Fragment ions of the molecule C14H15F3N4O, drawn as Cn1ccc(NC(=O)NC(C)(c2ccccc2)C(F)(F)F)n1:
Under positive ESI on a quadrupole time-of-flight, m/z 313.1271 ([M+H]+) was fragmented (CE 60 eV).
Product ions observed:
(83.028,9), (96.056,23) C4H6N3+, (103.055,15) C8H7+, (109.045,100), (123.061,7), (124.051,55) C5H6N3O+, (127.035,8), (133.045,29) C9H6F+
Ion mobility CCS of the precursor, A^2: 163.6
